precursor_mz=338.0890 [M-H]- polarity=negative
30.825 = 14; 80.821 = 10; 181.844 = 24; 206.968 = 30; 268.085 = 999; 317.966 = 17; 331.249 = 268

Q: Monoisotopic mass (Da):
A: 339.0961
Q: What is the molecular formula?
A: C13H17ClF3N3O2
Q: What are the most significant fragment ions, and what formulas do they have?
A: 268.085 C10H14ClF3N3-
Q: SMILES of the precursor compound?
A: CCC(NC(=O)c1nc(C(C)C)ncc1Cl)C(O)C(F)(F)F
Q: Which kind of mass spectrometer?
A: Bruker timsTOF Pro 2
Q: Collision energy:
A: 20 eV
Q: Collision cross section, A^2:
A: 178.6
